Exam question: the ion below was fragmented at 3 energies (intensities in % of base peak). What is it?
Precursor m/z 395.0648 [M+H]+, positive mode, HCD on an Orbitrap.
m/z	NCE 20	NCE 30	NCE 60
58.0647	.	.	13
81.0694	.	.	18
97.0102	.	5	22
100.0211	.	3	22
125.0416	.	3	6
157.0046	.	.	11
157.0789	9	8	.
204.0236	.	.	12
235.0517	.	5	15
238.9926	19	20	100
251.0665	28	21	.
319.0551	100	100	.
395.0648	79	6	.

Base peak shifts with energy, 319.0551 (C17H16ClO2S+) first, then 238.9926 (C11H8ClO2S+) at the top of the ramp.
Can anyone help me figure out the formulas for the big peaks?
319.0551 C17H16ClO2S+; 251.0665 C12H15N2S2+; 238.9926 C11H8ClO2S+; 235.0517 C13H12ClO2+; 157.0046 C7H6ClO2+; 100.0211 C4H6NS+; 97.0102 C5H5S+; 81.0694 C6H9+
Formula:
C18H19ClN2O2S2
SMILES:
CC1(C)CC2(CC(c3cccs3)c3cc(Cl)c(O)cc3O2)NC(=S)N1
